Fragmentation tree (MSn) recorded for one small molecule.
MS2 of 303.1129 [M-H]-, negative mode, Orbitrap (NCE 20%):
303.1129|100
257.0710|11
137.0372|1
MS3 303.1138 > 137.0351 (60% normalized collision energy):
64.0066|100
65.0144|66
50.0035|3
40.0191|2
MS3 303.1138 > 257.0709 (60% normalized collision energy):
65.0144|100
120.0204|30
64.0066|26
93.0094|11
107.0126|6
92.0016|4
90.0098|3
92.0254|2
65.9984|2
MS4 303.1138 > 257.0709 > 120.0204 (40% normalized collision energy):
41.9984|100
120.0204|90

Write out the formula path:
C11H19N4O4S- -(C5H14N2O2S)-> C6H5N2O2-
C11H19N4O4S- -(C2H6O)-> C9H13N4O3S-
What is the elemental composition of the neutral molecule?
C11H20N4O4S
Translate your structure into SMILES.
CCOC(=O)c1cn[nH]c1S(=O)(=O)NCCN(C)CC
